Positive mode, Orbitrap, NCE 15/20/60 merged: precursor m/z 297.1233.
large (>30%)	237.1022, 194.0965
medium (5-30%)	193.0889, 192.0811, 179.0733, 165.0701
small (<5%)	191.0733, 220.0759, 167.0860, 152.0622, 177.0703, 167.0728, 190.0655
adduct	[M+H]+
formula	C17H16N2O3
name	Eslicarbazepine acetate
smiles	CC(=O)OC1Cc2ccccc2N(C(N)=O)c2ccccc21
